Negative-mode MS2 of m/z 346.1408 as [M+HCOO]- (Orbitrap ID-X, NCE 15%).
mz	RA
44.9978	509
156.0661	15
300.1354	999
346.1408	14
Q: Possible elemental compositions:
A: C16H19N3O3 (-0.1 ppm), C8H23N5O5S (+2.0 ppm), C11H19F4N3O2 (+4.2 ppm); 15 CHNOPSFCl formulas within 5 ppm
Q: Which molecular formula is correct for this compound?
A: C16H19N3O3
Q: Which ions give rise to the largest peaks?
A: 300.1354 C16H18N3O3-
Q: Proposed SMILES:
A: O=C(NCC(O)c1ccc(-n2cccn2)cc1)C1CCOC1
Q: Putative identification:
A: N-{2-hydroxy-2-[4-(1H-pyrazol-1-yl)phenyl]ethyl}oxolane-3-carboxamide
